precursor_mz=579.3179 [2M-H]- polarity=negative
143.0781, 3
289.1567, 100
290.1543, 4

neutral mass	290.1630
formula	C16H22N2O3
fragments	289.1567 C16H21N2O3-
instrument	Bruker timsTOF Pro 2
collision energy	20 eV
ccs	244.1
